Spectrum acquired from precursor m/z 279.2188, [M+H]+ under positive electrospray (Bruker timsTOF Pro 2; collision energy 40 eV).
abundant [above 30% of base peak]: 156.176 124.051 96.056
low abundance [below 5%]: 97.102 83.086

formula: C15H26N4O
smiles: CCC1(CC)CCCN(C(=O)CCc2nnc[nH]2)CC1
